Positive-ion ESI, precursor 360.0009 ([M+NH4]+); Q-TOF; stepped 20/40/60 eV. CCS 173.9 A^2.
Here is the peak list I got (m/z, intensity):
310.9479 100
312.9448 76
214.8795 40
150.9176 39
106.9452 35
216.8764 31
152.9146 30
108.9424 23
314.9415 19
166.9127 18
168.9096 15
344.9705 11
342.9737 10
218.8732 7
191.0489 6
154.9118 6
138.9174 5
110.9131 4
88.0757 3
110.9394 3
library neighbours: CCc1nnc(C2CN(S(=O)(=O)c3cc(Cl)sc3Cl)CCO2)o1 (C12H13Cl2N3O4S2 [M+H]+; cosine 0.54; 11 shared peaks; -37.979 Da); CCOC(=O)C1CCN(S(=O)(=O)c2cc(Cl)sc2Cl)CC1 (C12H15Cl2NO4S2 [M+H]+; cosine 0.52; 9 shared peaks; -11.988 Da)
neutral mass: 341.9666
formula: C10H12Cl2N2O3S2
neutral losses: H3N (ammonia from the adduct) to 342.9737
name: 2,5-dichloro-N-(2-cyanoethyl)-N-(2-methoxyethyl)thiophene-3-sulfonamide
smiles: COCCN(CCC#N)S(=O)(=O)c1cc(Cl)sc1Cl
